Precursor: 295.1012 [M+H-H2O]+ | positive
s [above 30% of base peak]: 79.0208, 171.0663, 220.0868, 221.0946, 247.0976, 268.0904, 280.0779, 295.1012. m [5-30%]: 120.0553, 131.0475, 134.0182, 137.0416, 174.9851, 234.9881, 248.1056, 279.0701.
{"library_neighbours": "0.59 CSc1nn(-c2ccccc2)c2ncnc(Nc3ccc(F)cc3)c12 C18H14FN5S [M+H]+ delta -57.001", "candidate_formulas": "C16H16N4OS (0.0 ppm), C16H22ClO2P (-0.3 ppm), C9H13FN10S (+5.0 ppm); 25 CHNOPSFCl formulas within 5 ppm", "formula": "C16H16N4OS", "precursor_ion": "C16H15N4S+", "neutral_losses": "CH3 (a methyl radical) to 280.0779; CH4S (methanethiol) to 247.0976", "groups": "alcohol, thioether, benzene ring, pyridine, pyrimidine", "smiles": "CSc1ccc(C(O)CNc2ncnc3ncccc23)cc1", "instrument": "Orbitrap ID-X", "collision_energy": "stepped or merged NCE 20/45/60"}
